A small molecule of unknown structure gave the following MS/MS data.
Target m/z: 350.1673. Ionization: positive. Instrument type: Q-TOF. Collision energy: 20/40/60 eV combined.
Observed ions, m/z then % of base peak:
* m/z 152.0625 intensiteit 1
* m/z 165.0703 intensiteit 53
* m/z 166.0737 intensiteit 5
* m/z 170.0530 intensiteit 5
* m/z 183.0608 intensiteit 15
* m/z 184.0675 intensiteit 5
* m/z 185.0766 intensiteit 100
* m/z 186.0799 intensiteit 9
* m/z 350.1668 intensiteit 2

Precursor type [M+H]+; M(neutral) = 350.1673 - 1.0073 = 349.1600 Da.
50 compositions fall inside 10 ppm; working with C21H20FN3O (+2.8 ppm; RDBE 13).
MS2 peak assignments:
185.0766 C13H10F+, loss of C8H11N3O
183.0608 C13H8F+, loss of C8H13N3O
165.0703 C13H9+, loss of C8H12FN3O
We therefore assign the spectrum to c1(C(NC(=O)C2CCCc3[nH]cnc32)c2ccccc2)ccc(F)cc1, a compound of formula C21H20FN3O.
Isomeric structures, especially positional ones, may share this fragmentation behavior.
